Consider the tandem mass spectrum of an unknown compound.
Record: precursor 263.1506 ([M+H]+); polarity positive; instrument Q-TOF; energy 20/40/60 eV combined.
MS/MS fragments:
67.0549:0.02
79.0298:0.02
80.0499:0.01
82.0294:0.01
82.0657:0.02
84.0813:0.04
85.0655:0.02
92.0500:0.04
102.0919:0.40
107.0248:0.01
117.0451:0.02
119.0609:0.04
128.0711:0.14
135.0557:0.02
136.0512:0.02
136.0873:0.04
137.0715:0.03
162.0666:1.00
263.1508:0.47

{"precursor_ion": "C13H19N4O2+", "fragments": "162.0666 C8H8N3O+; 128.0711 C6H10NO2+; 102.0919 C5H12NO+", "formula": "C13H18N4O2", "rdbe": "7", "smiles": "O=C(Nc1ccc(C2CC2)nn1)N1CCC(CO)C1"}
